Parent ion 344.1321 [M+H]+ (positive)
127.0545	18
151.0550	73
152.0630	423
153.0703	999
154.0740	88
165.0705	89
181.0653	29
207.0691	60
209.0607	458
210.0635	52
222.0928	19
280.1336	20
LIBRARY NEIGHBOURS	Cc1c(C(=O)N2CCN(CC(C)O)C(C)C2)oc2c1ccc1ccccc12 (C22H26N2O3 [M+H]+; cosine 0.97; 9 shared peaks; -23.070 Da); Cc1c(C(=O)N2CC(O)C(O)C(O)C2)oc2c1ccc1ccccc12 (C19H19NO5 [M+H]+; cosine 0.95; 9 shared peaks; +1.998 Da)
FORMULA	C19H21NO3S
FRAGMENTS	209.0607 C14H9O2+; 207.0691 C14H9NO+; 165.0705 C13H9+; 153.0703 C12H9+; 152.0630 C12H8+; 151.0550 C12H7+
SMILES	Cc1c(C(=O)N(C)C(C)CS(C)=O)oc2c1ccc1ccccc12
INSTRUMENT	Bruker timsTOF Pro 2
COLLISION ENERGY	60 eV
CCS	179.7
